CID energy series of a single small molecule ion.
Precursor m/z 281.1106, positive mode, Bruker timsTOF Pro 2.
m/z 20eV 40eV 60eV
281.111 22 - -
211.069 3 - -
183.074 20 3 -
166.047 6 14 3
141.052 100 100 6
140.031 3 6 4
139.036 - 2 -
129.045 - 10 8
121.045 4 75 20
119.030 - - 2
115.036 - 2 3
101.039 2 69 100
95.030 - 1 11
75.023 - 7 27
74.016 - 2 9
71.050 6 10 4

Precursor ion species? [M+H]+. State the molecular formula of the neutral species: C14H14F2N2O2. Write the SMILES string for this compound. c1(C(C)c2noc(C3CCCO3)n2)c(F)cccc1F.
